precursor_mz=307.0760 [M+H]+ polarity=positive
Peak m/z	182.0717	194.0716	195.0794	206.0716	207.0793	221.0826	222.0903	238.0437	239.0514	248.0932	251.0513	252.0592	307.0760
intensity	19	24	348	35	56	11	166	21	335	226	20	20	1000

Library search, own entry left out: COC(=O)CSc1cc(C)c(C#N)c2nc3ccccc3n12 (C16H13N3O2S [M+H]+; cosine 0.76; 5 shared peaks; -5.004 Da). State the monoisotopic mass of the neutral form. 306.0688. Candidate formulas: C15H10N6S (-0.1 ppm), C9H17F3N2O2S2 (+1.2 ppm), C7H20ClN4O3PS (+1.6 ppm), C14H14F4OS (-4.7 ppm); 37 CHNOPSFCl formulas within 5 ppm. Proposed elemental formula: C15H10N6S. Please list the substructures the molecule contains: nitrile; benzene ring; pyridine; imidazole. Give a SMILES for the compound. Cc1cc(Sc2ncn[nH]2)n2c(nc3ccccc32)c1C#N. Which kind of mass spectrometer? Orbitrap ID-X. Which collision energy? merged NCE 20/45/60.
